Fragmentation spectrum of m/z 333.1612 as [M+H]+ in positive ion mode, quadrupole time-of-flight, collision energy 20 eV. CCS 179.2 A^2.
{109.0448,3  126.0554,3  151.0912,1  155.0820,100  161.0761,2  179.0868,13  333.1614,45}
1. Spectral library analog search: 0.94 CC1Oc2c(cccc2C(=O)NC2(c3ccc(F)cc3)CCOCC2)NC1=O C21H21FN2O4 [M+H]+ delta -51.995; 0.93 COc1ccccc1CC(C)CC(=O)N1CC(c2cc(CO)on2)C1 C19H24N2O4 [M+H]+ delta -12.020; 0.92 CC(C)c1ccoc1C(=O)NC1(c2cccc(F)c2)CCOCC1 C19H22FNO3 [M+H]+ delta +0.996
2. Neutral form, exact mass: 332.1536
3. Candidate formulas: C18H21FN2O3 (+0.9 ppm), C12H27Cl2FN4O (-2.0 ppm), C16H20F4N2O (+8.3 ppm); 51 CHNOPSFCl formulas within 10 ppm
4. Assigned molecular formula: C18H21FN2O3
5. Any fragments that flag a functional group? 109.0448 = fluorobenzyl
6. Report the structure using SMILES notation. CC(CC(=O)N1CC(c2cc(CO)on2)C1)Cc1cccc(F)c1
